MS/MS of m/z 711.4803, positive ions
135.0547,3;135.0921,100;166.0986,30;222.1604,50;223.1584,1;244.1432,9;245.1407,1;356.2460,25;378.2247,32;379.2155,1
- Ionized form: [2M+H]+
- Exact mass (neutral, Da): 355.2372
- From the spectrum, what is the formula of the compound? C20H29N5O
- Major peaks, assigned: 222.1604 C12H20N3O+; 166.0986 C8H12N3O+; 135.0921 C8H11N2+
- Calc. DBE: 9
- Enter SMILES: CN(C(=O)c1cc(C2CC2)n(C(C)(C)C)n1)C1CCCc2c1cnn2C
- Which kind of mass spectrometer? Bruker timsTOF Pro 2
- CE: stepped 20/40/60 eV
- CCS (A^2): 277.0
